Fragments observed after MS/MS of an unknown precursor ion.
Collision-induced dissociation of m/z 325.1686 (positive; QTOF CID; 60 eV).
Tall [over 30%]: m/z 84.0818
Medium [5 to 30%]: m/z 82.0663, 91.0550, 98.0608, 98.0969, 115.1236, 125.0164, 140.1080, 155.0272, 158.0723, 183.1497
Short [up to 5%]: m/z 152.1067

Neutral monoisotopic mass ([M+H]+): 325.1686 - 1.0073 = 324.1613 Da
Q: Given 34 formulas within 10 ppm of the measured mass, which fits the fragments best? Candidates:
C12H22F2N4O4 +1.3 ppm, 93%
C17H25ClN2O2 +2.7 ppm, 100%
C16H25N2O3P +3.2 ppm, 100%
C15H21FN4O3 +4.8 ppm, 100%
C9H22FN8O2P +8.0 ppm, 97%
Coverage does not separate C17H25ClN2O2 from C16H25N2O3P; the formula is C17H25ClN2O2 (+2.7 ppm, RDBE 6).
Top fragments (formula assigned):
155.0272 C8H8ClO+, loss of C9H18N2O
125.0164 C7H6Cl+, loss of C10H20N2O2; chlorobenzyl
115.1236 C6H15N2+, loss of C11H11ClO2
98.0969 C6H12N+, loss of C11H14ClNO2
98.0608 C5H8NO+, loss of C12H18ClNO
91.0550 C7H7+, loss of C10H19ClN2O2
84.0818 C5H10N+, loss of C12H16ClNO2
Candidate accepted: CNCC1CCN(C(=O)CCCOc2ccc(Cl)c(C)c2)C1, C17H25ClN2O2.
Why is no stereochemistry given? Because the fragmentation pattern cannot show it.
